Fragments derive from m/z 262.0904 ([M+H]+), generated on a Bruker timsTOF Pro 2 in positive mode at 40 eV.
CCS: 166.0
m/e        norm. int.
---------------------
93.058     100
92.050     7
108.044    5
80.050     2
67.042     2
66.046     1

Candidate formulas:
C6H17ClFN5OS (+1.9 ppm), C14H15NO2S (+3.0 ppm), C11H14ClF2N3 (-5.0 ppm), C7H12FN7OS (+8.9 ppm); 21 CHNOPSFCl formulas within 10 ppm
Give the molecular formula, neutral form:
C14H15NO2S
Main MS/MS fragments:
93.058 C6H7N+; 92.050 C6H6N+
Number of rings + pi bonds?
8
Key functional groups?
sulfone; benzene ring; pyridine
Which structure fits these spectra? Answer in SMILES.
c1cc(CS(=O)(=O)c2ccc(C)c(C)c2)ccn1
